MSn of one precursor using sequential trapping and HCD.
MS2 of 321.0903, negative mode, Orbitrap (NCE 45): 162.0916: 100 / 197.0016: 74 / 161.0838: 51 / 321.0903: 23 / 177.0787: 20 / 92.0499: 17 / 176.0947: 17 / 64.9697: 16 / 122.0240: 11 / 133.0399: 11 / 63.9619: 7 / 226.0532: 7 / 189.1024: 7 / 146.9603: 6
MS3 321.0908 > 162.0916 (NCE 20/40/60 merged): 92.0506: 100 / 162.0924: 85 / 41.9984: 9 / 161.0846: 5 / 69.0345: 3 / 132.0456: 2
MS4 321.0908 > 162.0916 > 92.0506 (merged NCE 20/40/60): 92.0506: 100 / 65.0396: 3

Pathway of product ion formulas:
C15H17N2O4S- -(C5H5NO3S)-> C10H12NO- -(C4H6O)-> C6H6N-
ADDUCT: [M-H]-
FORMULA: C15H18N2O4S
SMILES: S(=O)(=O)(NCc1ccco1)c1ccc(NC(=O)CCC)cc1
